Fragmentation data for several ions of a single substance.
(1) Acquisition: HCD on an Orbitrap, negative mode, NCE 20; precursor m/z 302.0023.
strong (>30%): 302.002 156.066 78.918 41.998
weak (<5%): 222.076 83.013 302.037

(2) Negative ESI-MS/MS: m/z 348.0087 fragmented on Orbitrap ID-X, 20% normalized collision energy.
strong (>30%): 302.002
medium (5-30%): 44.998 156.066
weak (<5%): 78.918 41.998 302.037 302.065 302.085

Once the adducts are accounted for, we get 303.0096 from 302.0023 as [M-H]-; 303.0105 from 348.0087 as [M+HCOO]-.
Predicted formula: C11H14BrNO4
Propose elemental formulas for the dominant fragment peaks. from the [M+HCOO]- precursor, 302.002 C11H13BrNO4-
SMILES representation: O=C(NCC1(O)CCOCC1)c1ccc(Br)o1
